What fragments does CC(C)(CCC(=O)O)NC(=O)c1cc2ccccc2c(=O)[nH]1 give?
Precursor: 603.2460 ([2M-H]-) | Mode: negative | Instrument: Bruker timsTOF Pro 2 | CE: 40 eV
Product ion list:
[144.0445, 3%] [187.0494, 2%] [239.1213, 4%] [257.1300, 9%] [283.1096, 18%] [301.1200, 100%].
CCS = 231.6
